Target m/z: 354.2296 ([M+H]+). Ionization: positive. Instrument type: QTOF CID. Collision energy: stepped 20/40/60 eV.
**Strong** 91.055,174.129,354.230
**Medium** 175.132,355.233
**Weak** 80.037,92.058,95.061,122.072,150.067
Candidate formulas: C20H27N5O (+2.2 ppm), C16H33ClFN3O2 (-6.3 ppm), C18H37Cl2NO (-8.2 ppm); 22 CHNOPSFCl formulas within 10 ppm
Top-ranked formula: C20H27N5O
What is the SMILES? c1nc(C(=O)N(C)C2CCCN(Cc3ccccc3)C2)cnc1N(C)C
Substance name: N-(1-benzylpiperidin-3-yl)-5-(dimethylamino)-N-methylpyrazine-2-carboxamide
